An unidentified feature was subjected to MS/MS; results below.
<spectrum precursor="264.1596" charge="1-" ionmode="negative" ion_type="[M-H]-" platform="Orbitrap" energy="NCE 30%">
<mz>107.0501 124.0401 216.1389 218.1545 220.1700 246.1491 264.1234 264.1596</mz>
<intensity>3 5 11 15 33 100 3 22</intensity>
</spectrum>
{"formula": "C15H23NO3", "smiles": "C1C=CCC(C(=O)NC2CCC(C)CC2)C1C(=O)O"}
